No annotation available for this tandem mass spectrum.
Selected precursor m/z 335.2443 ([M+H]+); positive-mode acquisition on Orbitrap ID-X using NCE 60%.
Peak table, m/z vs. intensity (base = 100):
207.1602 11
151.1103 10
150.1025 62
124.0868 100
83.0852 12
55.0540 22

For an [M+H]+ ion, the uncharged species has mass 335.2443 - 1.0073 = 334.2370 Da.
Only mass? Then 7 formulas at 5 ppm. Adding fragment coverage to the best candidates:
C18H30N4O2 +0.4 ppm, 100%
C11H30N10S -1.6 ppm, 66%
C17H34O6 +4.4 ppm, 16%
The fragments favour C18H30N4O2 (+0.4 ppm; RDBE 6).
Taking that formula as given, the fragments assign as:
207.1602 C11H19N4+, loss of C7H12O2
150.1025 C8H12N3+, loss of C10H19NO2
124.0868 C6H10N3+, loss of C12H21NO2
83.0852 C6H11+, loss of C12H20N4O2
55.0540 C4H7+, loss of C14H24N4O2
Assigned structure CCC(OC1CCCCC1)C(=O)NC(C)c1nnc2n1CCCC2; molecular formula C18H30N4O2.
